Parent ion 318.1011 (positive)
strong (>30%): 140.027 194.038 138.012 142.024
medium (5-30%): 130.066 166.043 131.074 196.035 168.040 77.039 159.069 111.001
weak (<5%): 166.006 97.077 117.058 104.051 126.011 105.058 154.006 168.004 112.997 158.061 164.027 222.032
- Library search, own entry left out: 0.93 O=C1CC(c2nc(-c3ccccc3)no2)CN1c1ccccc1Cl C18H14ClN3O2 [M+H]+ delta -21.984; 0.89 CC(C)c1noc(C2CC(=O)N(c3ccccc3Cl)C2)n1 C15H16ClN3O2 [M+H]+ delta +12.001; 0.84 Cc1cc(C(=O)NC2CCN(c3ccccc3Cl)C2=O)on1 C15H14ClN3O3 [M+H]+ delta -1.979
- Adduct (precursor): [M+H-CH3OH]+
- Molecule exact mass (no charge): 349.1193
- Formulas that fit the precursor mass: C17H20ClN3O3 (+2.1 ppm), C12H25F2NO4S2 (+2.1 ppm), C15H19N5O3S (-2.4 ppm), C9H25FN5O2PS2 (+8.3 ppm); 81 CHNOPSFCl formulas within 10 ppm
- Best-fit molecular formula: C17H20ClN3O3
- What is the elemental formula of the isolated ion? C16H17ClN3O2+
- Write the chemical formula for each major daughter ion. 194.038 C10H9ClNO+; 140.027 C7H7ClN+; 138.012 C7H5ClN+
- What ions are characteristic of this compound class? 77.039 = phenyl
- Resolved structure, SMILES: CCC(C)(OC)c1noc(C2CC(=O)N(c3ccccc3Cl)C2)n1
- Instrument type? Bruker timsTOF Pro 2
- CE: 40 eV
- Collision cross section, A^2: 174.1
